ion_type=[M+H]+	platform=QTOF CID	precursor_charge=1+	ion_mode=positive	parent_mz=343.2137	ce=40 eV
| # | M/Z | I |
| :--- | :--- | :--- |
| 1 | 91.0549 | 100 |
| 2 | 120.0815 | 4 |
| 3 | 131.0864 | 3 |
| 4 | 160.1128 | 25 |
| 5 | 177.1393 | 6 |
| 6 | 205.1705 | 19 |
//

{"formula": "C19H26N4O2", "smiles": "CCN(C(=O)NCc1cc(C)no1)C1CCN(Cc2ccccc2)C1", "name": "3-(1-benzylpyrrolidin-3-yl)-3-ethyl-1-[(3-methyl-1,2-oxazol-5-yl)methyl]urea"}
